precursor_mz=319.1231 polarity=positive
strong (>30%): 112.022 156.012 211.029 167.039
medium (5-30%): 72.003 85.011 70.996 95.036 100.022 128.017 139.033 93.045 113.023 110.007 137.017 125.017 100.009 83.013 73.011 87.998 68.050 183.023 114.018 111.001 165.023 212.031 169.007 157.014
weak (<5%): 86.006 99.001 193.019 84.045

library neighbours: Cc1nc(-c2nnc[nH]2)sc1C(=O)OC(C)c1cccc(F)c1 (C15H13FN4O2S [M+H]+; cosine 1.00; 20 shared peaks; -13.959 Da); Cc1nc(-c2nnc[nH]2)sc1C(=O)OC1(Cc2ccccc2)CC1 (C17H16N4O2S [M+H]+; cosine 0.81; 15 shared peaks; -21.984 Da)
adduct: [M+H]+
formula: C15H18N4O2S
smiles: C#CCC(OC(=O)c1sc(-c2nnc[nH]2)nc1C)C(C)(C)C
instrument: Bruker timsTOF Pro 2
collision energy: 60 eV
ccs: 177.3
